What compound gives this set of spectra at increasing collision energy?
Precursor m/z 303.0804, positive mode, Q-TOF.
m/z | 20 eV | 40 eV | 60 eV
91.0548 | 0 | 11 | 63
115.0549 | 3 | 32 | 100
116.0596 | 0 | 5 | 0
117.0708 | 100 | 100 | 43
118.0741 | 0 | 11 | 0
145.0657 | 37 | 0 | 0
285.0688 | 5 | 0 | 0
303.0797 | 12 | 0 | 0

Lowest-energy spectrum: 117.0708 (C9H9+) on top. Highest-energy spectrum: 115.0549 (C9H7+) on top.
{"adduct": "[M+H]+", "fragments": "145.0657 C10H9O+; 117.0708 C9H9+; 115.0549 C9H7+; 91.0548 C7H7+", "formula": "C15H14N2O3S", "smiles": "O=C(O)c1csc(CNC(=O)C2(c3ccccc3)CC2)n1"}
